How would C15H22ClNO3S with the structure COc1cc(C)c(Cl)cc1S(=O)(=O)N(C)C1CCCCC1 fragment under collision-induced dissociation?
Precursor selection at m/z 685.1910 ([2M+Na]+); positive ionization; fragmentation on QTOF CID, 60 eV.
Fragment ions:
91.054,88 / 171.021,52 / 250.027,102 / 250.030,66 / 354.090,999
Collision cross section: 261.7
